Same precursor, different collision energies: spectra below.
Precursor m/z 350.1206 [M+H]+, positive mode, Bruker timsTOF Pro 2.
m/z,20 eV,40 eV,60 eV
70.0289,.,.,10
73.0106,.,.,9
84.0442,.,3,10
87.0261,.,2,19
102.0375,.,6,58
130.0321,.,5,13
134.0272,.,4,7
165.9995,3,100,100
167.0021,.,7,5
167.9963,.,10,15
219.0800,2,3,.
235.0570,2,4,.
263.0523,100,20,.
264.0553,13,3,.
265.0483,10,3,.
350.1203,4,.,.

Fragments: 263.0523 C9H15N2O3S2+, 130.0321 C5H8NOS+, 102.0375 C4H8NS+, 87.0261 C4H7S+, 70.0289 C3H4NO+
Formula: C13H23N3O4S2
Smiles: O=C(C1CCCN1S(=O)(=O)N1CCOCC1)N1CCSCC1
Name: 4-{[2-(thiomorpholine-4-carbonyl)pyrrolidin-1-yl]sulfonyl}morpholine
